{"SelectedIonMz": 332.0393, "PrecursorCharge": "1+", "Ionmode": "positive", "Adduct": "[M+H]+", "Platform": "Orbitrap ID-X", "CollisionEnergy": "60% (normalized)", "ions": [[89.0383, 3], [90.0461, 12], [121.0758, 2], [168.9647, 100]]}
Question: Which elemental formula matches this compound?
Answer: C15H14BrN3O
Question: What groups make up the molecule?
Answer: amide, benzene ring, pyrimidine, aryl bromide
Question: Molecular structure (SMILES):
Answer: O=C(NCc1ccc(Br)cc1)c1cc(C2CC2)ncn1
